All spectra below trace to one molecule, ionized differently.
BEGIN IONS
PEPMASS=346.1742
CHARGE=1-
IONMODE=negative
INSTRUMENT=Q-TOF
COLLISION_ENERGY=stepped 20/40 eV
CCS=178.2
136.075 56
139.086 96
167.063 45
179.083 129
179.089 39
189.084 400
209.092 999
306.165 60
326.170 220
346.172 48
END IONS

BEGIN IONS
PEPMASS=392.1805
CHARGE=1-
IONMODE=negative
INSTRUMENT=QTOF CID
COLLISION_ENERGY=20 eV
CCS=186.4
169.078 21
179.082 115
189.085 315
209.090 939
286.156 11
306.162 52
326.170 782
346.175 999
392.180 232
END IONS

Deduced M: 347.1815 from 346.1742 as [M-H]-, 347.1823 from 392.1805 as [M+HCOO]-.
Neutral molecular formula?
C16H24F3N3O2
Fragmentation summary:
from the [M+HCOO]- precursor, 346.175 C16H23F3N3O2-, 306.162 C16H21FN3O2-, 209.090 C8H12F3N2O-, 189.085 C8H11F2N2O-, 179.082 C9H11N2O2-
What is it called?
rac-3-[(3aR,7aS)-2-oxo-octahydro-1H-indol-3a-yl]-1-(1-cyclopentyl-2,2,2-trifluoroethyl)urea
Structural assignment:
O=C1CC2(NC(=O)NC(C3CCCC3)C(F)(F)F)CCCCC2N1
